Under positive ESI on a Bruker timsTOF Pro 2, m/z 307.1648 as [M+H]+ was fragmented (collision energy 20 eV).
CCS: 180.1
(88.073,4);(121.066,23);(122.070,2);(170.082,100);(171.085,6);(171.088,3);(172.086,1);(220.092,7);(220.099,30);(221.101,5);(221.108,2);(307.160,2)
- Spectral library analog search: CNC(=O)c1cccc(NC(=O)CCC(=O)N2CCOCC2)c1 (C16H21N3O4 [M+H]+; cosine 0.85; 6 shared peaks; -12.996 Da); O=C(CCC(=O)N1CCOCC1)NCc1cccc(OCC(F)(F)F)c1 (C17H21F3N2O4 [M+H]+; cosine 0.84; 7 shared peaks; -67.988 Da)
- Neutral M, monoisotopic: 306.1580
- Possible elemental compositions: C16H22N2O4 (-1.4 ppm), C13H23FN2O5 (-5.1 ppm), C14H19FN6O (-9.5 ppm); 25 CHNOPSFCl formulas within 10 ppm
- Neutral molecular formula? C16H22N2O4
- Which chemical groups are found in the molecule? amide; methoxy; benzene ring; morpholine
- Connectivity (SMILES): COc1cccc(CNC(=O)CCC(=O)N2CCOCC2)c1
